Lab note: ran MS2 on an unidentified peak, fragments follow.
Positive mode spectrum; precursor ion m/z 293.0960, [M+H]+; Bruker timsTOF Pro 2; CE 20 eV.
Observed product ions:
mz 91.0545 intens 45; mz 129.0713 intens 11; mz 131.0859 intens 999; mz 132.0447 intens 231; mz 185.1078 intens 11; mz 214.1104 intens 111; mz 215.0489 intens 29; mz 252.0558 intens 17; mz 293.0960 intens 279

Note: [M+H]+ assumed; M = 293.0960 - 1.0073 = 292.0887 Da.
Entry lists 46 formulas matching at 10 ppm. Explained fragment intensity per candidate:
C14H16N2O3S +1.9 ppm, 100%
C8H17N6O2PS +5.5 ppm, 100%
C12H13FN6S -6.6 ppm, 99%
Both C14H16N2O3S and C8H17N6O2PS account for the product ions equally. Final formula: C14H16N2O3S (+1.9 ppm, RDBE 8).
Explaining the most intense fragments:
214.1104 C13H14N2O+, loss of CH3O2S
131.0859 C10H11+, loss of C4H6N2O3S
91.0545 C7H7+, loss of C7H10N2O3S; benzyl/tropylium
Give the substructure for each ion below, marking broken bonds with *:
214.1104 *Cc1noc(C(c2ccccc2)C2CC2)n1
131.0859 *C(c1ccccc1)C1CC1
91.0545 *C(*)c1ccccc1
Correct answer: CS(=O)(=O)Cc1noc(C(c2ccccc2)C2CC2)n1 with formula C14H16N2O3S
